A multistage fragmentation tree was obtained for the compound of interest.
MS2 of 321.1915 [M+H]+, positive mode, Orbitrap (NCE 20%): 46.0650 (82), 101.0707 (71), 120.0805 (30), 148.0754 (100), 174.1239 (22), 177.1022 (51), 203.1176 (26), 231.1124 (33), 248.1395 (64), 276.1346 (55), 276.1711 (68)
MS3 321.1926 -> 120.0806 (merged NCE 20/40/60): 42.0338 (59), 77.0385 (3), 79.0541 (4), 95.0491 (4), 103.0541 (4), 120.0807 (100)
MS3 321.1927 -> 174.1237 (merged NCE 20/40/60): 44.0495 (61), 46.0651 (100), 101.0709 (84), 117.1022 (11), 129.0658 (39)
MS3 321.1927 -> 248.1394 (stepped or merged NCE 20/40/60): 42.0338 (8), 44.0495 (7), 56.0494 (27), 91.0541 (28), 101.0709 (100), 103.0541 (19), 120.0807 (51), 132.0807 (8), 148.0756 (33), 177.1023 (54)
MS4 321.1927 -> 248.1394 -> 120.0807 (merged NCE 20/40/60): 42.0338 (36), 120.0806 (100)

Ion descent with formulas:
C16H25N4O3+ -(C8H15N3O3)-> C8H10N+
C16H25N4O3+ -(C9H9NO)-> C7H16N3O2+
C16H25N4O3+ -(C3H7NO)-> C13H18N3O2+ -(C5H8N2O2)-> C8H10N+
Q: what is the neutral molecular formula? C16H24N4O3. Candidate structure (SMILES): CC(NC(=O)CNC(C)(C(N)=O)c1ccccc1)C(=O)N(C)C.
